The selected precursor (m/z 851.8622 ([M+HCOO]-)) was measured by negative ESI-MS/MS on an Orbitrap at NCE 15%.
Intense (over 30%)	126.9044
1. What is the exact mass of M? 806.8647
2. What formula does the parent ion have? C19H25I3N3O11-
3. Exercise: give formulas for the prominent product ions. 126.9044 I-
4. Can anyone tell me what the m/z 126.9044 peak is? I-
5. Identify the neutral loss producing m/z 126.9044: C19H25I2N3O11
6. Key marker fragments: 126.9044 = iodide
7. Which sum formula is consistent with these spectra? C18H24I3N3O9
8. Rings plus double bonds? 7
9. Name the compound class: Benzene and substituted derivatives / Benzoic acids and derivatives
10. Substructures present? amide, alcohol, benzene ring
11. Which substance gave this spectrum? ioversol
12. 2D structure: O=C(NCC(O)CO)c1c(I)c(C(=O)NCC(O)CO)c(I)c(N(CCO)C(=O)CO)c1I
